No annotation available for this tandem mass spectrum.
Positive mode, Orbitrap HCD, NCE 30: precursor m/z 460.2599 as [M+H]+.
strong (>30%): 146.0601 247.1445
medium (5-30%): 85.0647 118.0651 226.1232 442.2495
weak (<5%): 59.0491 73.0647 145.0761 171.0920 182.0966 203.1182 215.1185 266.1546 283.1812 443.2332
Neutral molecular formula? C28H33N3O3
Compound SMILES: COCc1ccc(-c2ccc(N(CC(N)C(C)OC)C(=O)C3CC3c3ccccn3)cc2)cc1
